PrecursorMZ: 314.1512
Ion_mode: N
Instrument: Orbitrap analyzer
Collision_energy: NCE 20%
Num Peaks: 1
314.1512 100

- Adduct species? [M-H]-
- Mass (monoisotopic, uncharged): 315.1583
- Formula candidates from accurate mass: C8H23FN7O3P (+0.2 ppm), C9H23ClFN7O2 (-0.3 ppm), C17H21N3O3 (+0.6 ppm); 17 CHNOPSFCl formulas within 5 ppm
- Composition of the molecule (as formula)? C17H21N3O3
